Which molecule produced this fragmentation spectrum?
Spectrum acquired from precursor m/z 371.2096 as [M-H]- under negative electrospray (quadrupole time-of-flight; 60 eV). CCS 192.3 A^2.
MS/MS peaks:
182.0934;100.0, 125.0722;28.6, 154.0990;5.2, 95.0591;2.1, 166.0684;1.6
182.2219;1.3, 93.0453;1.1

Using [M-H]-, the arithmetic 371.2096 + 1.0073 gives 372.2169 Da for M.
Candidate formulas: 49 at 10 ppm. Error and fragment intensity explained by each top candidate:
C17H29FN4O4 -1.1 ppm, 99%
C20H28N4O3 +2.0 ppm, 98%
C14H29N8O2P +4.7 ppm, 99%
C13H25FN10O2 +6.1 ppm, 99%
C17H32N4O3S -7.1 ppm, 99%
Equal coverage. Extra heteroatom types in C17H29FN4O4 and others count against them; C20H28N4O3 stands (+2.0 ppm, RDBE 9).
The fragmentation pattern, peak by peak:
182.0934 C8H12N3O2-, loss of C12H15NO
154.0990 C7H12N3O-, loss of C13H15NO2
125.0722 C6H9N2O-, loss of C14H18N2O2
Substructures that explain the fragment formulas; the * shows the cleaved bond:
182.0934 *N1CCC(CN2C(=O)CNC2=O)C1
125.0722 *CC1CCN(C(=O)N*)C1
Annotation: Cc1cc(C)cc(CC(C)NC(=O)N2CCC(CN3C(=O)CNC3=O)C2)c1, C20H28N4O3
